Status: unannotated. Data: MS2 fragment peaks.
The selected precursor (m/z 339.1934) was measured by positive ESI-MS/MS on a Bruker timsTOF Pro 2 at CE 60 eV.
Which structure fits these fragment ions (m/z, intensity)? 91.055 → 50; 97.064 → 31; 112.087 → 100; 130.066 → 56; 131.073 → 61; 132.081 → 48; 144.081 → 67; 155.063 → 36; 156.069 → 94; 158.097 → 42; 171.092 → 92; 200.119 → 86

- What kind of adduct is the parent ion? [M+H]+
- What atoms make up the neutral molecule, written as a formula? C18H22N6O
- Structure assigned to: N-(1,3-dimethyl-1H-pyrazol-5-yl)-2-{[5-methyl-1-(4-methylphenyl)-1H-pyrazol-3-yl]amino}acetamide
- Which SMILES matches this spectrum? C(Nc1cc(C)n(-c2ccc(C)cc2)n1)C(=O)Nc1cc(C)nn1C
